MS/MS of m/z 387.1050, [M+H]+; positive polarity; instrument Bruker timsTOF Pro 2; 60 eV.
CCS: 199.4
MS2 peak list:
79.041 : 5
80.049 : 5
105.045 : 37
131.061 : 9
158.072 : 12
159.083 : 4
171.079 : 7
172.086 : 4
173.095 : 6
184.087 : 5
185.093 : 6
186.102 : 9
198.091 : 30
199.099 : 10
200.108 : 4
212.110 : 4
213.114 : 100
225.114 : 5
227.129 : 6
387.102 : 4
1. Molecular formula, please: C19H19ClN4OS
2. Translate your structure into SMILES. CCc1cc(N2CCOC(c3ccc(Cl)s3)C2)nc(-c2ccncc2)n1
